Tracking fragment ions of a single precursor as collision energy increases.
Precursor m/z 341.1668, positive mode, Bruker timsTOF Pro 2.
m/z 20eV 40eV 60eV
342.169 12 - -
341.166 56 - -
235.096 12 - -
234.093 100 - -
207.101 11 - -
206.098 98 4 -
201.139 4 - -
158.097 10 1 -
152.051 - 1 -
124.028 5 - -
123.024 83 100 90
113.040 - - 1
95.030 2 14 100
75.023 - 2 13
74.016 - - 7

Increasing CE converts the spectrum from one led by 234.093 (C13H13FNO2+) to one led by 95.030 (C6H4F+).
ADDUCT	[M+H]+
FRAGMENTS	234.093 C13H13FNO2+; 206.098 C12H13FNO+; 123.024 C7H4FO+; 95.030 C6H4F+; 75.023 C6H3+
FORMULA	C20H21FN2O2
SMILES	Cc1cccc(NC(=O)C2CCN(C(=O)c3ccc(F)cc3)CC2)c1
